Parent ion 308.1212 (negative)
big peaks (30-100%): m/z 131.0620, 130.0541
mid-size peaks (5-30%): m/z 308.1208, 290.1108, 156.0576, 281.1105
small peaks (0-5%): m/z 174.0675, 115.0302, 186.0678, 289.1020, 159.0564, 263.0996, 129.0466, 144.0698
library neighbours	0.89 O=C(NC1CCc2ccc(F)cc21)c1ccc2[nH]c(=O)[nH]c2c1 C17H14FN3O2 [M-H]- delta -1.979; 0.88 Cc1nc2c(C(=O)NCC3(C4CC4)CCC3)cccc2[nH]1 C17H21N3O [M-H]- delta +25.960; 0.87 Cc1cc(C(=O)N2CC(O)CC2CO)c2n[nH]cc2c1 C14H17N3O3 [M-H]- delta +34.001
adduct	[M-H]-
formula	C18H16FN3O
precursor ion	C18H15FN3O-
fragments	290.1108 C18H13FN3-; 281.1105 C17H14FN2O-; 174.0675 C9H8N3O-; 131.0620 C8H7N2-; 130.0541 C8H6N2-
smiles	Cc1nc2c(C(=O)NC3CC3c3ccc(F)cc3)cccc2[nH]1
instrument	Bruker timsTOF Pro 2
collision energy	40 eV
ccs	177.0
